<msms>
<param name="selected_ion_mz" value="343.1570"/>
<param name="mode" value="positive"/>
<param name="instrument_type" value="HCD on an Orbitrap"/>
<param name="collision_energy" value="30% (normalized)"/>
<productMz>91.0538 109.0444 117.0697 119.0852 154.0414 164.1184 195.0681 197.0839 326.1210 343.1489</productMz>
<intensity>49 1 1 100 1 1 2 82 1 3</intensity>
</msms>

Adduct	[M+H]+
Neutral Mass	342.1499
Precursor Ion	C20H24ClN2O+
Fragments	197.0839 C10H14ClN2+, 119.0852 C9H11+, 91.0538 C7H7+
Diagnostic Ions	91.0538 = benzyl/tropylium
Formula	C20H23ClN2O
Groups	amide; aniline nitrogen; benzene ring; piperazine; aryl chloride
Smiles	CCC(C(=O)N1CCN(c2cccc(Cl)c2)CC1)c1ccccc1
